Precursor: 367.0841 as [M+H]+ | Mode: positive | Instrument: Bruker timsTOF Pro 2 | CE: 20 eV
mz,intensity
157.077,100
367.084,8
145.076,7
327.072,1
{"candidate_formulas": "C16H13F3N4OS (+1.7 ppm), C14H20Cl2F4O2 (-2.3 ppm), C9H10F4N10S (+5.9 ppm); 148 CHNOPSFCl formulas within 10 ppm", "formula": "C16H13F3N4OS", "smiles": "c1cc(CNC(=O)c2sc(C(F)(F)F)nc2C)ccc1-c1ccn[nH]1"}
